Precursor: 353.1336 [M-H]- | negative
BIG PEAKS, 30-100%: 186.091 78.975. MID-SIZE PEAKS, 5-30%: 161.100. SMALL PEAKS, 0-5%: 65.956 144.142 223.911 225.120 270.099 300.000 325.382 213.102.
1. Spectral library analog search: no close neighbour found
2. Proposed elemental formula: C17H23FN2O3S
3. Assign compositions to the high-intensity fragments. 213.102 C13H13N2O-, 186.091 C12H12NO-
4. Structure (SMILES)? CS(=O)(=O)NC1CCN(C(=O)C2(c3ccccc3F)CCCC2)C1
5. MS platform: Bruker timsTOF Pro 2
6. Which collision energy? 60 eV
7. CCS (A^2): 188.4
